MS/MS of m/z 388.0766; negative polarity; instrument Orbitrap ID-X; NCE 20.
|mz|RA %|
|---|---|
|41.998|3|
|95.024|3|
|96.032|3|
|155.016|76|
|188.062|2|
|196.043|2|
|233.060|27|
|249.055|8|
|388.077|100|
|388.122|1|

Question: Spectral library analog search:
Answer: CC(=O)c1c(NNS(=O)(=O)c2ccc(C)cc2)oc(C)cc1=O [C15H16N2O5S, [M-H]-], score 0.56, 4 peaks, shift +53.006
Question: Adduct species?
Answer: [M-H]-
Question: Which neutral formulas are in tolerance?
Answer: C9H20Cl2F3N5O4 (-1.5 ppm), C18H16FN3O4S (-1.7 ppm), C16H10F3N7O2 (-2.4 ppm), C24H11F4N (+2.9 ppm), C26H12FNO2 (-3.4 ppm); 82 CHNOPSFCl formulas within 5 ppm
Question: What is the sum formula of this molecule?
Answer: C18H16FN3O4S
Question: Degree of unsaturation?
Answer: 12
Question: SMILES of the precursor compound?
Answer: Cc1ccc(S(=O)(=O)n2ccn(CC(=O)Nc3cccc(F)c3)c2=O)cc1
